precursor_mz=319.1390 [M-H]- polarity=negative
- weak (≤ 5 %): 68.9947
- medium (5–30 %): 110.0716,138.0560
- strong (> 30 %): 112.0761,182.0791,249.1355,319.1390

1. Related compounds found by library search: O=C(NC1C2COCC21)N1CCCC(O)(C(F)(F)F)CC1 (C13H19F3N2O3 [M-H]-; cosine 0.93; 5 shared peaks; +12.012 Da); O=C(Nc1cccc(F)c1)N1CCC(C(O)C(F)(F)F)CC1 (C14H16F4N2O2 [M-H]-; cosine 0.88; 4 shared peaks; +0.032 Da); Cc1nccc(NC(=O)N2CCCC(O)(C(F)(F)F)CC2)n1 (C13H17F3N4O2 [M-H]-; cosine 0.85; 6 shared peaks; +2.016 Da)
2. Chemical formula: C13H19F3N4O2
3. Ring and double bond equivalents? 5
4. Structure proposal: Cc1cc(NC(=O)N2CCCC(O)(C(F)(F)F)CC2)n(C)n1
5. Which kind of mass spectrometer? Bruker timsTOF Pro 2
6. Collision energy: 20 eV
7. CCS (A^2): 188.2
